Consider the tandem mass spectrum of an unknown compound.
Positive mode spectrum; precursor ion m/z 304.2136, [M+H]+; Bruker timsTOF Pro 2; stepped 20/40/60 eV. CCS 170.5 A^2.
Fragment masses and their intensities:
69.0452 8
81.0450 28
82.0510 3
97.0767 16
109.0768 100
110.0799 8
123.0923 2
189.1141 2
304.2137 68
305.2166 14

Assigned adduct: [M+H]+. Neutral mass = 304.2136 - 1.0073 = 303.2063 Da.
The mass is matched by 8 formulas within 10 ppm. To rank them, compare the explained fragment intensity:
C16H25N5O +1.4 ppm, 88%
C13H26FN5O2 -2.4 ppm, 88%
C14H30N3O2P -4.1 ppm, 88%
C13H29N5OS -9.8 ppm, 87%
Coverage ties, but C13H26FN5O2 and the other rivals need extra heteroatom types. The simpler C16H25N5O is right (+1.4 ppm; RDBE 7).
Annotated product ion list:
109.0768 C6H9N2+, loss of C10H17N3O
97.0767 C5H9N2+, loss of C11H17N3O
81.0450 C4H5N2+, loss of C12H21N3O
69.0452 C3H5N2+, loss of C13H21N3O
Proposed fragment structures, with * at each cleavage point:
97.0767 *c1cncn1CC
Record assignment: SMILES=CCn1cncc1CNC1CCOC1c1ccnn1C(C)C; formula=C16H25N5O
